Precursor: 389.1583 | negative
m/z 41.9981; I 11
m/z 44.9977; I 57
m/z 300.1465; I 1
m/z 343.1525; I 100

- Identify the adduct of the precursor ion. [M+HCOO]-
- Monoisotopic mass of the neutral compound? 344.1597
- Possible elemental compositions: C16H20N6O3 (+1.2 ppm), C13H21FN6O4 (-2.1 ppm), C16H28N2O2S2 (+2.5 ppm), C14H25N4O4P (-3.6 ppm), C10H21N10O2P (+4.2 ppm); 29 CHNOPSFCl formulas within 5 ppm
- Chemical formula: C16H20N6O3
- Fragment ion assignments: 343.1525 C16H19N6O3-; 41.9981 CNO-
- Characteristic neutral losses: CH2O2 (formic acid from the adduct) to 343.1525
- Putative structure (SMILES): NC(=O)c1ccc(C(=O)Nc2cnn(CCN3CCOCC3)c2)nc1
- Instrument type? Orbitrap ID-X
- CE: NCE 20
